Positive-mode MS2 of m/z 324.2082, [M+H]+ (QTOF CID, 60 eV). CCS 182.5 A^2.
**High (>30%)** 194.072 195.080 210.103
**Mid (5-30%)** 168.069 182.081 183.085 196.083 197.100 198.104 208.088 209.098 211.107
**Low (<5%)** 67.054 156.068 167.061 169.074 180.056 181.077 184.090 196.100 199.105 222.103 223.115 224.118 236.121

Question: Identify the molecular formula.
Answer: C20H25N3O
Question: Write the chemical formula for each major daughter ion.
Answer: 210.103 C13H12N3+; 208.088 C13H10N3+; 198.104 C12H12N3+; 194.072 C12H8N3+; 168.069 C11H8N2+
Question: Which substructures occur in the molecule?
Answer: methoxy, nitrile, benzene ring, pyridine, piperidine
Question: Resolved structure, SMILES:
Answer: COCC1(C)CCN(c2c(C#N)cnc3c(C)cc(C)cc23)CC1
